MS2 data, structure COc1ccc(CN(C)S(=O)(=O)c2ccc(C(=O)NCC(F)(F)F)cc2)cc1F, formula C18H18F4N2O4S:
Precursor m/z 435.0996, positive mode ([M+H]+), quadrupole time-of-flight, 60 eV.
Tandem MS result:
139.0556:100[C8H8FO+] 103.0179:58[C7H3O+] 174.0528:21[C8H7F3N+] 105.0337:13[C7H5O+] 77.0382:13[C6H5+] 75.0224:11[C6H3+] 202.0478:7[C9H7F3NO+] 203.0545:6 109.0443:4[C7H6F+] 183.0498:3 152.0510:3[C8H7FNO+] 96.0371:3[C6H5F+] 231.0745:2 217.0707:2 106.0101:2[C3H2F2NO+] 185.0465:2
